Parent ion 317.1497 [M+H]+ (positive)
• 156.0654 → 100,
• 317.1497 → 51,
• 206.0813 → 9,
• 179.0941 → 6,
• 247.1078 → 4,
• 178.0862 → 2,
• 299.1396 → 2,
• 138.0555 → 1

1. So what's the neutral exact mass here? 316.1423
2. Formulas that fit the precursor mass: C17H20N2O4 (+0.4 ppm), C9H22ClFN6O3 (-0.5 ppm), C13H24F3O3P (+2.9 ppm), C10H17F5N6 (-3.4 ppm), C20H19F3 (-4.6 ppm); 23 CHNOPSFCl formulas within 5 ppm
3. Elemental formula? C17H20N2O4
4. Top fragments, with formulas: 247.1078 C13H15N2O3+, 206.0813 C11H12NO3+, 179.0941 C10H13NO2+
5. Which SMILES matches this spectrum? CCCc1nc(C(=O)N2CC(C)Oc3ccc(OC)cc32)co1
6. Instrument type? Orbitrap ID-X
7. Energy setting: NCE 20
